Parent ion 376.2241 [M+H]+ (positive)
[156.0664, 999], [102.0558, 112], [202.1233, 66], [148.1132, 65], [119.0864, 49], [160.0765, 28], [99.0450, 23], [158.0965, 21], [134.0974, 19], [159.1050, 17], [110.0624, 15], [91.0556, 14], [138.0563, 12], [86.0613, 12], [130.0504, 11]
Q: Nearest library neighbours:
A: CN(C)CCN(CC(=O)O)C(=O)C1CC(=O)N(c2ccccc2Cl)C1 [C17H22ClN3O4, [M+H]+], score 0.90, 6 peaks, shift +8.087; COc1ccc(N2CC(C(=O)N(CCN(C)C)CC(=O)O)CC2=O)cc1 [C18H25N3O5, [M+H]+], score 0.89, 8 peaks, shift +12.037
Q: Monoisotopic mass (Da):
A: 375.2158
Q: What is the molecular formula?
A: C20H29N3O4
Q: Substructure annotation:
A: carboxylic acid; amide; lactam; tertiary amine; benzene ring
Q: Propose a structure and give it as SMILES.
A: Cc1cc(C)c(N2CC(C(=O)N(CCN(C)C)CC(=O)O)CC2=O)c(C)c1
Q: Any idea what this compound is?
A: 2-{N-[2-(dimethylamino)ethyl]-1-[5-oxo-1-(2,4,6-trimethylphenyl)pyrrolidin-3-yl]formamido}acetic acid
Q: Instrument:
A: Bruker timsTOF Pro 2
Q: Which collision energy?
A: 60 eV
Q: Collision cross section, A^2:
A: 195.7
